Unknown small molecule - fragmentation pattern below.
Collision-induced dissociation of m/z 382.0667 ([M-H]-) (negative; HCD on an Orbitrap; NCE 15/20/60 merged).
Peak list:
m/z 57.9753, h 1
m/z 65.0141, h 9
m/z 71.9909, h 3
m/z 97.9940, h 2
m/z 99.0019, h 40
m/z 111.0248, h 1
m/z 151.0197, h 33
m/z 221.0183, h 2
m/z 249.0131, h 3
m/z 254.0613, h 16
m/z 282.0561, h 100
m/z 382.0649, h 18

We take [M-H]-, so the intact neutral weighs 382.0667 + 1.0073 = 383.0740 Da.
Exam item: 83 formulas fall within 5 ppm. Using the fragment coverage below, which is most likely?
C19H14FN3O3S 0.0 ppm, 100%
C11H18FN5O5S2 +1.7 ppm, 100%
C12H14FN9OS2 -1.8 ppm, 100%
On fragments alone C19H14FN3O3S and C11H18FN5O5S2 are a draw. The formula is C19H14FN3O3S (0.0 ppm, RDBE 14).
Product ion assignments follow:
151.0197 C8H4FO2-, loss of C11H9N3OS
99.0019 C3H3N2S-, loss of C16H10FNO3
Verdict: O=C(Nc1nccs1)C(c1cc(F)ccc1O)N1Cc2ccccc2C1=O (formula C19H14FN3O3S).
